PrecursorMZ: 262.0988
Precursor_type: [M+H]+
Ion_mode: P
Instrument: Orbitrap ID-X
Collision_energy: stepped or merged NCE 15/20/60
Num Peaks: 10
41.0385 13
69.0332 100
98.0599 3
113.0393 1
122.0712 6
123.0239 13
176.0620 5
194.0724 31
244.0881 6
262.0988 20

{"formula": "C13H12FN3O2", "fragments": "194.0724 C9H9FN3O+; 69.0332 C4H5O+; 41.0385 C3H5+", "rdbe": "9", "groups": "amide; benzene ring; aryl fluoride", "smiles": "O=C(NCc1noc(-c2ccc(F)cc2)n1)C1CC1", "name": "N-{[5-(4-fluorophenyl)-1,2,4-oxadiazol-3-yl]methyl}cyclopropanecarboxamide"}
